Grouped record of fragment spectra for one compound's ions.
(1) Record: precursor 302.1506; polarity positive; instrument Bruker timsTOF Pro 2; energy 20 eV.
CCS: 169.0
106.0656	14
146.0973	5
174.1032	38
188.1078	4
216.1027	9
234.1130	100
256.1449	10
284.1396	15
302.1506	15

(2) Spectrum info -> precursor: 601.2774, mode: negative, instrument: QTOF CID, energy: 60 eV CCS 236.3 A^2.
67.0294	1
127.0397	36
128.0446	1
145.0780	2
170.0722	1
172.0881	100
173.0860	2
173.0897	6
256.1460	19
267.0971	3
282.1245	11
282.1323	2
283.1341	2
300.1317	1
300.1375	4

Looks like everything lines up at 301.1433 from 302.1506 as [M+H]+; 301.1423 from 601.2774 as [2M-H]- neutral.
1. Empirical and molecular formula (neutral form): C16H19N3O3
2. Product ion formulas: from the [2M-H]- precursor, 282.1245 C16H16N3O2-, 256.1460 C15H18N3O-, 172.0881 C10H10N3-, 127.0397 C6H7O3-
3. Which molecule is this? 2,2-dimethyl-3-({3-[(1H-pyrazol-1-yl)methyl]phenyl}carbamoyl)propanoic acid
4. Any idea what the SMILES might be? C(c1cccc(NC(=O)CC(C)(C)C(=O)O)c1)n1cccn1
